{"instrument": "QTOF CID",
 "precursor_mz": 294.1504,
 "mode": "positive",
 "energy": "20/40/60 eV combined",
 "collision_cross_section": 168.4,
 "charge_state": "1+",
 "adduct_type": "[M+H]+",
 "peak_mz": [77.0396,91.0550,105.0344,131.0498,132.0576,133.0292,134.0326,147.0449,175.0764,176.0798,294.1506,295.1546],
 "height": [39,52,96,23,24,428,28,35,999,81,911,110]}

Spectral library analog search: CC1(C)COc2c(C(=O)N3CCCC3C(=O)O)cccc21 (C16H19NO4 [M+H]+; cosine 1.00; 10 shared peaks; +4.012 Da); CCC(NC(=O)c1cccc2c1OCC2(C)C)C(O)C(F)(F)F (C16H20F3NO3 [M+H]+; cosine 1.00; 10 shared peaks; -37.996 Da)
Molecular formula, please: C16H20FNO3
Annotate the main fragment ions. 91.0550 C4H8FO+; 77.0396 C3H6FO+
Translate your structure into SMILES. CC1(C)COc2c(C(=O)N3CCC(F)(CO)C3)cccc21
Name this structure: [1-(3,3-dimethyl-2,3-dihydro-1-benzofuran-7-carbonyl)-3-fluoropyrrolidin-3-yl]methanol
